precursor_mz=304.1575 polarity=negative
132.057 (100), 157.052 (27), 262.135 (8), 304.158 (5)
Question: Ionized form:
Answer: [M-H]-
Question: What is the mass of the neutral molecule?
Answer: 305.1640
Question: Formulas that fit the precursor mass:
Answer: C15H20FN5O (-1.4 ppm), C7H22ClF2N9 (-2.3 ppm), C18H19N5 (+2.4 ppm), C17H24ClN3 (-3.6 ppm), C14H27NO4S (-4.3 ppm); 9 CHNOPSFCl formulas within 5 ppm
Question: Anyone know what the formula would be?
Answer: C18H19N5
Question: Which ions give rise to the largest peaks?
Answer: 262.135 C17H16N3-; 157.052 C8H5N4-; 132.057 C7H6N3-
Question: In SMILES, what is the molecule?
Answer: CC(C)c1ccc(C2N=C(N)Nc3nc4ccccc4n32)cc1
Question: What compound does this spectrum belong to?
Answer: 4-[4-(propan-2-yl)phenyl]-4,10-dihydro[1,3,5]triazino[1,2-a]benzimidazol-2-amine
Question: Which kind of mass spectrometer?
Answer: Orbitrap ID-X
Question: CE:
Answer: NCE 30%
